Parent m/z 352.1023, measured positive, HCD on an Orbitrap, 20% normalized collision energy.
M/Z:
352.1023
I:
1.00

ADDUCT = [M+H]+
FORMULA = C18H14FN5S
